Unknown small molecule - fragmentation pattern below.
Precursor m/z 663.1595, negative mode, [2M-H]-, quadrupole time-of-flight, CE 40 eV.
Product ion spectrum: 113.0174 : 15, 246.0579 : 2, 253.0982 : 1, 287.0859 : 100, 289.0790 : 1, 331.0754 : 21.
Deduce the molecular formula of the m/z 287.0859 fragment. C15H15N2O2S-
Neutral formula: C16H16N2O4S
Rings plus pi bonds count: 10
Groups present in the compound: carboxylic acid, amide, benzene ring, thiazole
Annotation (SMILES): O=C(CC1CCOc2ccccc21)NCc1nc(C(=O)O)cs1
